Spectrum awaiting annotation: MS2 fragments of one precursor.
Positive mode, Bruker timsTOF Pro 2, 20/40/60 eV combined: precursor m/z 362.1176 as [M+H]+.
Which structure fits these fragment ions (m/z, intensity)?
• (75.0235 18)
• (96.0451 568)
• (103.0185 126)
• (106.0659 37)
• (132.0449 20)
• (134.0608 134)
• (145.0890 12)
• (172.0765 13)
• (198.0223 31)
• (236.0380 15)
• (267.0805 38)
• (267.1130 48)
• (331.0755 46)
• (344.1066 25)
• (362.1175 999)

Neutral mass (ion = [M+H]+): 362.1176 - 1.0073 = 361.1103 Da.
95 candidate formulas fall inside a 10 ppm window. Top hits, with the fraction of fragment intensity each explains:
C10H19N9O2S2 0.0 ppm, 100%
C16H17FN5O2P -0.2 ppm, 100%
C15H13F2N7O2 +1.2 ppm, 100%
C14H20FN3O5S -1.2 ppm, 100%
C17H19N3O4S +1.9 ppm, 100%
No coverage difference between C17H19N3O4S and C10H19N9O2S2 was observed; formula = C17H19N3O4S (+1.9 ppm, RDBE 10).
The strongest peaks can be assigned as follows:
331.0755 C16H15N2O4S+, loss of methylamine (CH5N)
267.0805 C12H15N2O3S+, loss of C5H5NO
198.0223 C8H8NO3S+, loss of C9H12N2O
134.0608 C8H8NO+, loss of C9H12N2O3S
106.0659 C7H8N+, loss of C10H12N2O4S
103.0185 C7H3O+, loss of C10H17N3O3S
96.0451 C5H6NO+, loss of C12H14N2O3S
Proposed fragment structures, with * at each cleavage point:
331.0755 *C(=O)c1ccc(S(=O)(=O)N2CCC(Oc3cccnc3)C2)cc1
267.0805 *C1CCN(S(=O)(=O)c2ccc(C(=O)NC)cc2)C1
198.0223 *S(=O)(=O)c1ccc(C(=O)NC)cc1
134.0608 *c1ccc(C(=O)NC)cc1
The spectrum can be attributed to N-methyl-4-{[3-(pyridin-3-yloxy)pyrrolidin-1-yl]sulfonyl}benzamide, C17H19N3O4S, CNC(=O)c1ccc(S(=O)(=O)N2CCC(Oc3cccnc3)C2)cc1.
